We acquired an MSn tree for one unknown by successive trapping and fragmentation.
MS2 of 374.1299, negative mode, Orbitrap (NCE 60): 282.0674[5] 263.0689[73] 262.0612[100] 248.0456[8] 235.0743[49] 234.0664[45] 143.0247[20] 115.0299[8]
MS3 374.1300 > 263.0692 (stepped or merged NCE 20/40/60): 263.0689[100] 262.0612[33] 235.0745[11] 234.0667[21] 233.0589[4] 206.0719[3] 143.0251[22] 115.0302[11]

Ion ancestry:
C22H17FN3O2- -(C7H8F)-> C15H9N3O2-
{"adduct": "[M-H]-", "formula": "C22H18FN3O2", "class": "Organoheterocyclic compounds > Diazanaphthalenes > Benzodiazines", "smiles": "Cc1cc(F)c(Nc2ncnc3cc(OCc4ccccc4)ccc23)cc1O"}
